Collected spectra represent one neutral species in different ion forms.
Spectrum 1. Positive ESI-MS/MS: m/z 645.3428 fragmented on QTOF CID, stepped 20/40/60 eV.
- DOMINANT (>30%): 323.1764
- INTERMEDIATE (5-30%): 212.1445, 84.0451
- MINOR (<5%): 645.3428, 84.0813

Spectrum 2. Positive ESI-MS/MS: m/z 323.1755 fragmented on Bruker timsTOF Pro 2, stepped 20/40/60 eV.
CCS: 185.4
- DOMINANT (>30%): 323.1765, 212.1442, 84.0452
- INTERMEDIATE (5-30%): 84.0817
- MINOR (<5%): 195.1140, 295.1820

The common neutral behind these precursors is 322.1678 from 645.3428 as [2M+H]+; 322.1682 from 323.1755 as [M+H]+.
Question: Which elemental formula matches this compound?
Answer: C20H22N2O2
Question: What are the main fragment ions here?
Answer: from the [M+H]+ precursor, 212.1442 C15H18N+; 84.0817 C5H10N+; 84.0452 C4H6NO+
Question: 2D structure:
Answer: O=C1CCC(C(=O)N2CCC(c3cccc4ccccc34)CC2)N1
